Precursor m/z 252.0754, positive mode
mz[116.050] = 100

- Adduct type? [M+H]+
- Anyone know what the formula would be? C12H8F3N3
- Going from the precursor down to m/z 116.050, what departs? C4H3F3N2
- Structural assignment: c1(C(F)(F)F)ccn(Cc2ccc(C#N)cc2)n1
- MS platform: Bruker timsTOF Pro 2
- Collision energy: 20 eV
- Collision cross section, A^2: 154.1
